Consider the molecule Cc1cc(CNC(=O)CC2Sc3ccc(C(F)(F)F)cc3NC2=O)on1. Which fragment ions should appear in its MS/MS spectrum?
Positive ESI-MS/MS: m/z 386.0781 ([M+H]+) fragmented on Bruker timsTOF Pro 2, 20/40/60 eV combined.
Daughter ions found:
ions = {204.0094: 1.00, 232.0044: (0.80, "C9H5F3NOS+"), 274.0148: (0.70, "C11H7F3NO2S+"), 113.0718: (0.39, "C5H9N2O+"), 256.0045: (0.19, "C11H5F3NOS+"), 228.0100: 0.08, 96.0453: 0.07, 218.0254: 0.07, 246.0202: (0.06, "C10H7F3NOS+"), 184.0029: 0.06, 386.0782: (0.03, "C16H15F3N3O3S+"), 208.0034: 0.02}
